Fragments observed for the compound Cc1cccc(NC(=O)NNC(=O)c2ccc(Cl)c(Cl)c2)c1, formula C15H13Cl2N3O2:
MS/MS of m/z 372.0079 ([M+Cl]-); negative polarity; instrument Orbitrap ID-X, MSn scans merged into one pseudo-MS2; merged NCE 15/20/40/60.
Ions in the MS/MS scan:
productMz: [41.9983,57.0091,202.9780,336.0305]
int: [0.023,0.085,1.000,0.318]
annotation: ["CNO-","CHN2O-","C7H5Cl2N2O-","C15H12Cl2N3O2-"]
